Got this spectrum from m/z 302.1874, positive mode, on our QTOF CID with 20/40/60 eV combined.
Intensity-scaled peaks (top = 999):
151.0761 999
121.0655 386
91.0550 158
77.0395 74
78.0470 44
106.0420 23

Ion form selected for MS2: [M+H]+
Formula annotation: C17H23N3O2
Assigned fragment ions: 151.0761 C9H11O2+; 121.0655 C8H9O+; 91.0550 C7H7+; 78.0470 C6H6+; 77.0395 C6H5+
SMILES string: O(C)c1ccc(CN2CCCC2c2cnn(C)c2)c(OC)c1
